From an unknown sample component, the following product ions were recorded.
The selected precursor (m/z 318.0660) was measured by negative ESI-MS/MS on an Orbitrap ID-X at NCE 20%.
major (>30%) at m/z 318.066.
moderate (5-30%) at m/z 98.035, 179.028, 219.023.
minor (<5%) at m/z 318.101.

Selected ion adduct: [M-H]-. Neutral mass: 319.0739. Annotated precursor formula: C13H12N5O3S-. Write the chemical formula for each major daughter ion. 219.023 C10H7N2O2S-; 179.028 C8H7N2OS-; 98.035 C3H4N3O-. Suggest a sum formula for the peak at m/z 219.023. C10H7N2O2S-. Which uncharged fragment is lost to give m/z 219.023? C3H5N3O. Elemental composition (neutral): C13H13N5O3S. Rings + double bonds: 10. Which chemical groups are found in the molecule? amide, thiophene, pyrimidine. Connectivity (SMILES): Cc1noc(NC(=O)Cn2cnc3sc(C)c(C)c3c2=O)n1.
